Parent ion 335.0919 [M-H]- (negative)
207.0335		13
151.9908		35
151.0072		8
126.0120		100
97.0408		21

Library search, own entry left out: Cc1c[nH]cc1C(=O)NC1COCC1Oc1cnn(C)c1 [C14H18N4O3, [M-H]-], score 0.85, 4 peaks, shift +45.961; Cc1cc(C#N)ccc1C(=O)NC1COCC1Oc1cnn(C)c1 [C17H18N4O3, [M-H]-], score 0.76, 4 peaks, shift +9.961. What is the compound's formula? C15H17ClN4O3. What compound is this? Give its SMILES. Cn1cc(OC2COCC2NC(=O)Cc2ccncc2Cl)cn1. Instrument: Bruker timsTOF Pro 2. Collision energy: 40 eV. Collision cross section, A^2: 173.6.
